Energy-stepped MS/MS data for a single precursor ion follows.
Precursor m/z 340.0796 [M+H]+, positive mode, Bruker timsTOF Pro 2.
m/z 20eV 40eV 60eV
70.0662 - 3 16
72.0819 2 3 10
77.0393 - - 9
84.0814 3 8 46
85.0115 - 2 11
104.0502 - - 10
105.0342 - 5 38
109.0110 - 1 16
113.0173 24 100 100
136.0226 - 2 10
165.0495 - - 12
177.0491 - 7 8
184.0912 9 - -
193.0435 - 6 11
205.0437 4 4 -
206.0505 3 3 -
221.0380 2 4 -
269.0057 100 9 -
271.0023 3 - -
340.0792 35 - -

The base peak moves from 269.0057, C10H9N2O3S2+, at the lowest energy to 113.0173, C4H5N2S+, at the highest.
{"fragments": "269.0057 C10H9N2O3S2+; 193.0435 C9H9N2OS+; 165.0495 C8H9N2S+; 136.0226 C7H6NS+; 113.0173 C4H5N2S+; 105.0342 C7H5O+; 70.0662 C4H8N+", "formula": "C14H17N3O3S2", "smiles": "O=S(=O)(c1ccccc1OCc1nnc(C)s1)N1CCCC1"}
